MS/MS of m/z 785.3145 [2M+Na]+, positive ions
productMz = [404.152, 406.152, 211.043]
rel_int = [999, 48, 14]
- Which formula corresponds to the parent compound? C20H23N5OS
- MS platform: Bruker timsTOF Pro 2
- Collision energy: 20/40/60 eV combined
- Collision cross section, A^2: 269.2
